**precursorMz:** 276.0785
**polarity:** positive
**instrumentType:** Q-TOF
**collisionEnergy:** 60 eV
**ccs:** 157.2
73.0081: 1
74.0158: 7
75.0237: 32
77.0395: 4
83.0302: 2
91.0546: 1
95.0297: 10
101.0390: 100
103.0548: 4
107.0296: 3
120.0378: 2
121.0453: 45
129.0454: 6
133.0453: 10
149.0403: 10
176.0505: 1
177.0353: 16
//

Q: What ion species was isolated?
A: [M+H]+
Q: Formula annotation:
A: C13H10FN3O3
Q: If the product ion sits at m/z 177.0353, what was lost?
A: C3H5N3O
Q: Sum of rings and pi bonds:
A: 10
Q: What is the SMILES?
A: Cc1nonc1NC(=O)c1oc2ccc(F)cc2c1C
